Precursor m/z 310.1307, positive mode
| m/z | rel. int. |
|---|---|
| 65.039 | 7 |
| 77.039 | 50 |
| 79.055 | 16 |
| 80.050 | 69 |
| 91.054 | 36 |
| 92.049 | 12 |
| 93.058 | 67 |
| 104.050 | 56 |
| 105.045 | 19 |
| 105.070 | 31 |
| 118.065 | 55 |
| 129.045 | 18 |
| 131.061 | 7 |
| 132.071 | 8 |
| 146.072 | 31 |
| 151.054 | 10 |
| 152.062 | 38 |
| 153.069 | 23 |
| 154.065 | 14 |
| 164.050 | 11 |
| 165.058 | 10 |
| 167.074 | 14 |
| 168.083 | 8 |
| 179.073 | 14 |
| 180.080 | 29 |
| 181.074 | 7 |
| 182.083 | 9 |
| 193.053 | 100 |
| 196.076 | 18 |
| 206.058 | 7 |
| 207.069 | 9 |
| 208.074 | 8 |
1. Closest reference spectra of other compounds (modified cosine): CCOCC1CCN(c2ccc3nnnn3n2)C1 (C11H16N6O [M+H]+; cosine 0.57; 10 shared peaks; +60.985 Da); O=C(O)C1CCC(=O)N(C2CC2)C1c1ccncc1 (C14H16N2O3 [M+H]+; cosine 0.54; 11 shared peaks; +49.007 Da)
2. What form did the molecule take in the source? [M+H]+
3. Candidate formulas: C16H15N5O2 (+2.7 ppm), C13H21F2NO3S (+7.8 ppm), C7H18F3N5O5 (-8.3 ppm); 32 CHNOPSFCl formulas within 10 ppm
4. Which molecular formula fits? C16H15N5O2
5. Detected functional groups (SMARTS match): amide, benzene ring
6. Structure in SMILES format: Cc1ccc(Oc2ccccc2NC(=O)Cn2cnnn2)cc1
7. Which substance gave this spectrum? N-[2-(4-methylphenoxy)phenyl]-2-(1H-1,2,3,4-tetrazol-1-yl)acetamide
8. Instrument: Bruker timsTOF Pro 2
9. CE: 60 eV
10. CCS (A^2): 177.1
